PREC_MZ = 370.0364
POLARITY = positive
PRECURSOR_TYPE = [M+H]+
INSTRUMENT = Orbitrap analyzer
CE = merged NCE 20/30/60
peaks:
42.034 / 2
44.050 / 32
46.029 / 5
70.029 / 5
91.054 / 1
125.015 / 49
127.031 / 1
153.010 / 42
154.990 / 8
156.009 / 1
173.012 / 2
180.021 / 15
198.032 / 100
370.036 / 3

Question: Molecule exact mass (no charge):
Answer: 369.0283
Question: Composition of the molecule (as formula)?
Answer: C15H13Cl2N3O4
Question: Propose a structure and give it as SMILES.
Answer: NCCOc1ccc(Cl)cc1C(=O)Nc1ccc([N+](=O)[O-])cc1Cl
